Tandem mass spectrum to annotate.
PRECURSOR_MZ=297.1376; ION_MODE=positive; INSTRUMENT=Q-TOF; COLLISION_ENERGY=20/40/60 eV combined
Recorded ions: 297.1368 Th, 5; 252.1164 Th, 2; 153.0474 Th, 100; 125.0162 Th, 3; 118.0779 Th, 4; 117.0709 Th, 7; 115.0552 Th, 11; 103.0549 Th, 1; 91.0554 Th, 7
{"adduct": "[M+H]+", "formula": "C15H21ClN2O2", "smiles": "C1(OC)CC(C(N)=O)N(Cc2c(C)cc(Cl)cc2C)C1"}
